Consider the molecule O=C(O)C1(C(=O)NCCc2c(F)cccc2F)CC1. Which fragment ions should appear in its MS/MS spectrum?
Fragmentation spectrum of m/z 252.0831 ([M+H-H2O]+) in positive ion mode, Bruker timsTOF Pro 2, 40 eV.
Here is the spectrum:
[77.037,265] [C6H5+]
[95.013,469] [C5H3O2+]
[103.055,377]
[123.026,414]
[123.061,1000] [C8H8F+]
[166.068,400]
